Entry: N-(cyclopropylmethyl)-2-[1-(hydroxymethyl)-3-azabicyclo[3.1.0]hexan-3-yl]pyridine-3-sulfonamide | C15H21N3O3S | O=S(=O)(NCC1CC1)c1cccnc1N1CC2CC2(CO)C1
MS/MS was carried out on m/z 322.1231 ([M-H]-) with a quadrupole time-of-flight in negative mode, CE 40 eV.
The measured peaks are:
s, 30-100% | 63.963 [O2S-] 64.971 [HO2S-] 93.046 [C5H5N2-] 134.028 [C4H8NO2S-] 141.998 [C5H4NO2S-] 322.123 [C15H20N3O3S-]
m, 5-30% | 226.068 292.112 [C14H18N3O2S-]
CCS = 171.8
